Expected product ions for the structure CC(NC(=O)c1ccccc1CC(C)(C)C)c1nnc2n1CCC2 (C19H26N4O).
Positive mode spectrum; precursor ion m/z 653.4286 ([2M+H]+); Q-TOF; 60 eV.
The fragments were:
strong (>30%): 175.113 [C12H15O+] 327.219 [C19H27N4O+]
medium (5-30%): 110.072 [C5H8N3+] 136.088 [C7H10N3+] 157.102 [C12H13+]
weak (<5%): 142.078 [C11H10+]
Collision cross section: 252.2
